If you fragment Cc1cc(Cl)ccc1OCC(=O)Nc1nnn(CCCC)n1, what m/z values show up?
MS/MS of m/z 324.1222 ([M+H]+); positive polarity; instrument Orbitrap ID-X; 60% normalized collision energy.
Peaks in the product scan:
| m/z | rel. int. | ion |
|---|---|---|
| 55.0289 | 240 |  |
| 57.0319 | 140 |  |
| 57.0697 | 234 | C4H9+ |
| 70.0397 | 179 |  |
| 86.0458 | 225 | CH4N5+ |
| 91.0540 | 194 | C7H7+ |
| 112.0504 | 200 |  |
| 125.0151 | 999 | C7H6Cl+ |
| 126.0409 | 551 | C3H4N5O+ |
| 127.0308 | 326 | C7H8Cl+ |
| 127.0486 | 89 | C3H5N5O+ |
| 141.0101 | 86 | C7H6ClO+ |
| 142.0180 | 204 | C7H7ClO+ |
| 143.0258 | 121 | C7H8ClO+ |
| 153.0214 | 229 |  |
| 155.0258 | 819 | C8H8ClO+ |
